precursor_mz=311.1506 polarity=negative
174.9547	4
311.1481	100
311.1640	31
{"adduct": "[M-H]-", "candidate_formulas": "C12H20F4N4O (+1.8 ppm), C17H20N4O2 (-2.4 ppm), C8H22FN8O2P (-2.8 ppm), C9H22ClFN8O (-3.3 ppm), C11H25ClN4O4 (+4.6 ppm); 16 CHNOPSFCl formulas within 5 ppm", "formula": "C17H20N4O2", "instrument": "Orbitrap ID-X", "collision_energy": "20% (normalized)"}
